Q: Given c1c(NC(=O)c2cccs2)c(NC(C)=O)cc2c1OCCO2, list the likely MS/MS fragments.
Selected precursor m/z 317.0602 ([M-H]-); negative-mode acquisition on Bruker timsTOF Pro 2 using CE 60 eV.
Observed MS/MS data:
intense [above 30% of base peak] at m/z 82.997	135.020	163.015	201.013.
moderate [5-30%] at m/z 161.036	229.009.
faint [below 5%] at m/z 65.999	92.014	136.004	150.002.
CCS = 174.6
